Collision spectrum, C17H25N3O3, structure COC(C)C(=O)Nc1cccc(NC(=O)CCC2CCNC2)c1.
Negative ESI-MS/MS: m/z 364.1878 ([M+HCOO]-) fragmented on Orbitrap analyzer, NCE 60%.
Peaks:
# m/z	Intensity	annotation
44.9977	100
66.0344	3	C4H4N-
90.0345	4	C6H4N-
107.0610	64	C6H7N2-
119.0609	39	C7H7N2-
124.0762	11	C7H10NO-
133.0401	9	C7H5N2O-
146.0479	9	C8H6N2O-
159.0558	12	C9H7N2O-
161.0713	79	C9H9N2O-
187.0507	4	C10H7N2O2-
193.0975	37	C10H13N2O2-
232.1448	14	C13H18N3O-
258.1241	4	C14H16N3O2-
286.1555	29	C16H20N3O2-
318.1817	8	C17H24N3O3-
